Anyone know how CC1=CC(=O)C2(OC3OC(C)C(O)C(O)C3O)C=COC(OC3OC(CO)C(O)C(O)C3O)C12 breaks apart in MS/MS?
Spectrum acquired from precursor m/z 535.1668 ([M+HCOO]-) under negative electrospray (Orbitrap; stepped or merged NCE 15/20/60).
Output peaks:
strong (>30%): 59.014 [C2H3O2-] 135.045 [C8H7O2-] 163.040 [C9H7O3-] 179.056 [C6H11O6-]
medium (5-30%): 71.014 [C3H3O2-] 89.024 [C3H5O3-] 119.035 [C4H7O4-] 161.045 [C6H9O5-]
